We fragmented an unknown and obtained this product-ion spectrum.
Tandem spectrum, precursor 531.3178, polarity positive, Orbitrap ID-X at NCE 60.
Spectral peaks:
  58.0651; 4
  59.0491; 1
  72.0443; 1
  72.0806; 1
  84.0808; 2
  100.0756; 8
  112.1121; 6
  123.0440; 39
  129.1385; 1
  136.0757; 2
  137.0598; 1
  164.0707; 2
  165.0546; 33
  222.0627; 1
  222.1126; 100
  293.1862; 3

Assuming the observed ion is [M+H]+, M is 531.3178 - 1.0073 = 530.3105 Da.
Candidate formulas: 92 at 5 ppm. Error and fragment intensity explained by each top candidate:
C28H42N4O6 +0.2 ppm, 100%
C21H42N10O4S -1.1 ppm, 100%
C23H43ClN8O4 +1.8 ppm, 100%
C25H43FN4O7 -2.0 ppm, 100%
C22H43N8O5P +2.1 ppm, 100%
Candidate C28H42N4O6 preferred (+0.2 ppm, RDBE 10); candidates such as C21H42N10O4S achieve the same coverage only with more heteroatom kinds.
Interpreting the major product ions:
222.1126 C12H16NO3+, loss of C16H27N3O3
165.0546 C9H9O3+, loss of C19H34N4O3
123.0440 C7H7O2+, loss of C21H36N4O4
112.1121 C7H14N+, loss of C21H29N3O6
100.0756 C5H10NO+, loss of C23H33N3O5
58.0651 C3H8N+, loss of C25H35N3O6
Solution: Kukoamine A (C28H42N4O6), SMILES O=C(CCc1ccc(O)c(O)c1)NCCCNCCCCNCCCNC(=O)CCc1ccc(O)c(O)c1.
